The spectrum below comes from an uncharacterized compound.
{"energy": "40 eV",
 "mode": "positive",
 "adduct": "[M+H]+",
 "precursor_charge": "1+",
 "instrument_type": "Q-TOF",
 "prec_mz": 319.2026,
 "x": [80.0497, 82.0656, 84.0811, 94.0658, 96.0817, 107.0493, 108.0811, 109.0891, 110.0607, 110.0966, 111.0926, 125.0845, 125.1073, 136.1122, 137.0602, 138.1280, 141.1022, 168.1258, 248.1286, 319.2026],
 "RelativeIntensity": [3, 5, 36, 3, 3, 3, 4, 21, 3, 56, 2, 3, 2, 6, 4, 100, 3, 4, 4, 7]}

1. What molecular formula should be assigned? C18H26N2O3
2. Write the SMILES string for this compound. C1CCC1N1CCC(NC(=O)COc2ccc(CO)cc2)CC1
